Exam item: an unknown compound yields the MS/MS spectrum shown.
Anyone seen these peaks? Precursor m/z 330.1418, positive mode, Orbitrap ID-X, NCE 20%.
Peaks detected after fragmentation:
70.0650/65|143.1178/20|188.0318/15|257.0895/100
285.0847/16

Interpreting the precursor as [M+H]+ gives M = 330.1418 - 1.0073, i.e. 329.1345 Da.
Note: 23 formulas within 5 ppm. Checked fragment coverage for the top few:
C13H23N5OS2 +0.4 ppm, 100%
C13H15N9O2 -1.1 ppm, 100%
C15H18F3N3O2 -1.8 ppm, 100%
NOTE: C15H18F3N3O2 and C13H15N9O2 tie on coverage -> reporting C15H18F3N3O2 (-1.8 ppm, RDBE 7)
Sub-formulas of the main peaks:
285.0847 C13H12F3N2O2+, loss of dimethylamine or ethylamine (C2H7N)
257.0895 C12H12F3N2O+, loss of C3H7NO
188.0318 C8H5F3NO+, loss of C7H14N2O
143.1178 C7H15N2O+, loss of C8H4F3NO
70.0650 C4H8N+, loss of C11H11F3N2O2; pyrrolinium (proline/pyrrolidine immonium)
Record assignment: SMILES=CN(C)C(=O)C1CCCN1C(=O)Cc1cccc(C(F)(F)F)n1; formula=C15H18F3N3O2
